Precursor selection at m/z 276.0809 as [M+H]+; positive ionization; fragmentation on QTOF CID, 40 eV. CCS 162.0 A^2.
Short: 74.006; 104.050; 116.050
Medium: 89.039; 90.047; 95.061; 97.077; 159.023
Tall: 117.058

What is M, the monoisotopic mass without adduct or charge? 275.0728
The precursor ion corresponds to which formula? C13H14N3O2S+
Exercise: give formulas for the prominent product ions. 117.058 C8H7N+, 97.077 C5H9N2+, 95.061 C5H7N2+
Propose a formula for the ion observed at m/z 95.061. C5H7N2+
Q: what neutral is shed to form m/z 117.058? C5H7N2O2S
What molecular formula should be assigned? C13H13N3O2S
Degree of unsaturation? 9
Functional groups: aniline nitrogen; sulfonamide; benzene ring; imidazole; alkyne
Annotation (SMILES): C#Cc1cccc(NS(=O)(=O)c2cn(C)c(C)n2)c1
